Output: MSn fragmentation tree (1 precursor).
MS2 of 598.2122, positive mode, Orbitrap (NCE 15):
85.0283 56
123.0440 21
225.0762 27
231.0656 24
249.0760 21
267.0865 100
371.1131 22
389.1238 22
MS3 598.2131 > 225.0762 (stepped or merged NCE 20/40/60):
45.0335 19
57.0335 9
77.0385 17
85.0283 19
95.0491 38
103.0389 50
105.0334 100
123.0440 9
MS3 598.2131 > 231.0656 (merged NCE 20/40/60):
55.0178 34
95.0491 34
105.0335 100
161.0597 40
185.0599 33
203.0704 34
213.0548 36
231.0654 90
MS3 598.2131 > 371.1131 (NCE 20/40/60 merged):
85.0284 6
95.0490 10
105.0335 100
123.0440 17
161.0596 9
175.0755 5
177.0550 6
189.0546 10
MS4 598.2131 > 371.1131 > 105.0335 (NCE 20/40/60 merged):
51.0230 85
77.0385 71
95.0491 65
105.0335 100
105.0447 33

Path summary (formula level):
C27H36NO14+ -(C16H23NO9)-> C11H13O5+
C27H36NO14+ -(C14H25NO10)-> C13H11O4+
C27H36NO14+ -(C7H17NO7)-> C20H19O7+ -(C13H14O6)-> C7H5O+
1. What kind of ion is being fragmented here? [M+NH4]+
2. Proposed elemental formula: C27H32O14
3. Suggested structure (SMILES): O=C(OCC1OC(Oc2ccc(O)cc2COC(=O)C2(O)C(O)CCC(O)C2O)C(O)C(O)C1O)c1ccccc1
